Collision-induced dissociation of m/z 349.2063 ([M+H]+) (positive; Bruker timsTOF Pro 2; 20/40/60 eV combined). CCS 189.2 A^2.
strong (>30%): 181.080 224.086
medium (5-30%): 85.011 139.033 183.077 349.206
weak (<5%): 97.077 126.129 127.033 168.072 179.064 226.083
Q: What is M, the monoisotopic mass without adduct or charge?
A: 348.1984
Q: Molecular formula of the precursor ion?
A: C18H29N4OS+
Q: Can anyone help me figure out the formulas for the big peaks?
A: 224.086 C10H14N3OS+; 181.080 C9H13N2S+; 168.072 C8H12N2S+; 139.033 C6H7N2S+; 126.129 C8H16N+
Q: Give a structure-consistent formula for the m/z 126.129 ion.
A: C8H16N+
Q: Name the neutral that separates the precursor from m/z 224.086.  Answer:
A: C8H15N
Q: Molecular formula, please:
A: C18H28N4OS
Q: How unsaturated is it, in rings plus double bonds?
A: 7
Q: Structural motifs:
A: aniline nitrogen, urea, pyrrolidine, thiazole
Q: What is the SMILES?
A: O=C(NCCc1csc(N2CCCC2)n1)N1CCC2(CCCC2)C1
